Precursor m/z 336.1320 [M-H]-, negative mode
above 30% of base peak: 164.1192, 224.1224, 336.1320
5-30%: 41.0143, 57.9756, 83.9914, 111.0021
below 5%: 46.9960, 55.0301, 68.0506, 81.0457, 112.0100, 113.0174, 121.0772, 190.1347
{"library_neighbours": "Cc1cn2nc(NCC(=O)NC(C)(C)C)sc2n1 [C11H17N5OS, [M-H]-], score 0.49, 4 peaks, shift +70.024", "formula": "C15H23N5S2", "smiles": "Cc1cn2nc(NCC3(N4CCSCC4)CCCC3)sc2n1", "instrument": "Orbitrap ID-X, MSn scans merged into one pseudo-MS2", "collision_energy": "NCE 20/30/40/60 merged"}
